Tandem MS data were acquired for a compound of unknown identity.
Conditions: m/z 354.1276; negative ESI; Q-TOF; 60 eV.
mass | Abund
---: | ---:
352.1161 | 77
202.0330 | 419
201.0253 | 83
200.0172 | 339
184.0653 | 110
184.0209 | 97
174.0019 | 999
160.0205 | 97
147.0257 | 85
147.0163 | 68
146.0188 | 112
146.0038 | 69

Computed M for [M-H]-: 354.1276 + 1.0073 = 355.1349
The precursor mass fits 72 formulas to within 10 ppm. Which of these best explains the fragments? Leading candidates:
C19H21N3O2S -1.6 ppm, 96%
C12H18FN9OS +2.7 ppm, 96%
C10H20F2N7O3P +4.4 ppm, 97%
C19H18FN3O3 +4.7 ppm, 95%
No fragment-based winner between C19H21N3O2S and C10H20F2N7O3P; C19H21N3O2S is assigned (-1.6 ppm, RDBE 11).
Product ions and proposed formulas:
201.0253 C11H7NOS-, loss of C8H13N2O
200.0172 C11H6NOS-, loss of C8H14N2O
174.0019 C9H4NOS-, loss of C10H16N2O
147.0163 C8H5NS-, loss of C11H15N2O2
Correct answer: CC(=O)N1CCCC(c2nc(-c3ccc4c(c3)CCC(=O)N4)cs2)C1 with formula C19H21N3O2S
